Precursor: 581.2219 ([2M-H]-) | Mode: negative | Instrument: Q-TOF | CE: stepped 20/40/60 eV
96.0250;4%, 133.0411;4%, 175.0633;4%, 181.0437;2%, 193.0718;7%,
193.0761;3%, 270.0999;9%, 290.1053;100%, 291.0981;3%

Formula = C13H14FN5O2
Fragments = 270.0999 C13H12N5O2-; 133.0411 C7H5N2O-; 96.0250 C5H3FN-
Groups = amide; pyridine; aryl fluoride
Smiles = O=C(NCC1CCC(c2ncn[nH]2)O1)c1ccncc1F
